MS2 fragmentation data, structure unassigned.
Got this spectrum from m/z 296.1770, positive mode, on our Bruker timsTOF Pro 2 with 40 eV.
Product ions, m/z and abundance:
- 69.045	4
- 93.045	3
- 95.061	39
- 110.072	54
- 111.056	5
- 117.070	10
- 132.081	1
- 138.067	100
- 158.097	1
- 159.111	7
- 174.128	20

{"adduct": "[M+H]+", "formula": "C18H21N3O", "rdbe": "10", "smiles": "Cc1nccc(C(=O)NC2CCc3ccc(C(C)C)cc32)n1"}
